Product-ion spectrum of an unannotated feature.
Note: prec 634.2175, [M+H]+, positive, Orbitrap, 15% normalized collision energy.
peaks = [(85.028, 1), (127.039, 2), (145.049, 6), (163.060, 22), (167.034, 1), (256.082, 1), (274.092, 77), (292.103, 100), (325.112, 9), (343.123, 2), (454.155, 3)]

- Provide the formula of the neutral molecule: C23H39NO19
- Please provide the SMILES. CC(=O)NC1C(O)CC(OC2C(O)C(CO)OC(OC(C(O)CO)C(O)C(O)C=O)C2O)(C(=O)O)OC1C(O)C(O)CO
- What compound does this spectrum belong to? 3'-Sialyllactose
